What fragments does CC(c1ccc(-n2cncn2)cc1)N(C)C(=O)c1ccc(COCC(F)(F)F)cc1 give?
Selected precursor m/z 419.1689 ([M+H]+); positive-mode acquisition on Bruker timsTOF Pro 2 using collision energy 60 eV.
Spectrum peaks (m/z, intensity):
217.049/29 | 201.114/5 | 189.053/3 | 187.099/13 | 172.088/100 | 145.077/35 | 145.064/9 | 131.061/79 | 128.050/9 | 119.055/3 |
118.066/5 | 118.053/3 | 118.042/3 | 117.057/2 | 104.062/8 | 103.056/3 | 91.055/18 | 89.039/6 | 78.046/2
CCS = 188.4
